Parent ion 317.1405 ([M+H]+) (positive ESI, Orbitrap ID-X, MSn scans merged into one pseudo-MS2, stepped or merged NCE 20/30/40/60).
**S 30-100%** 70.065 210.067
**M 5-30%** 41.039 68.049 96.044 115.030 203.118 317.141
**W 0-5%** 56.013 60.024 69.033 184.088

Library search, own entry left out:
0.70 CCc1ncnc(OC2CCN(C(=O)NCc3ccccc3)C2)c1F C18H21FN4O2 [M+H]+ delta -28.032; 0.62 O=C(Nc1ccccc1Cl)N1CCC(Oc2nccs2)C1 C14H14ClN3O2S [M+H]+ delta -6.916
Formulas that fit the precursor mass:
C16H17FN4O2 (-1.0 ppm), C12H26Cl2N2O3 (+3.7 ppm), C15H24O5S (-3.9 ppm), C11H20F4N4S (-4.0 ppm); 26 CHNOPSFCl formulas within 5 ppm
Empirical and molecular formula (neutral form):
C16H17FN4O2
Identify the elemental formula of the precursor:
C16H18FN4O2+
Fragmentation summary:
210.067 C9H9FN3O2+; 203.118 C12H15N2O+; 70.065 C4H8N+
What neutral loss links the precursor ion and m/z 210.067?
C7H9N
Substructure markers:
70.065 = pyrrolinium (proline/pyrrolidine immonium)
Structure, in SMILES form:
c1cc(NC(=O)N2CCC(Oc3ncc(F)cn3)C2)ccc1C
